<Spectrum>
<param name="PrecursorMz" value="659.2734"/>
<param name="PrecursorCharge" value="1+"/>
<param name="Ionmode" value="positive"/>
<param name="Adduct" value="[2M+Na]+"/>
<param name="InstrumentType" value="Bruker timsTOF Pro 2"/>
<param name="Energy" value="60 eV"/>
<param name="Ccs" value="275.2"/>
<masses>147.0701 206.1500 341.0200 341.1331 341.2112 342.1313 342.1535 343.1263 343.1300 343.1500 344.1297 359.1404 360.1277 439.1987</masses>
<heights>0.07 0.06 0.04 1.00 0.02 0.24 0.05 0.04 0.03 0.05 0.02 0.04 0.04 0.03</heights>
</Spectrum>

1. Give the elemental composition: C14H23FN2O3S
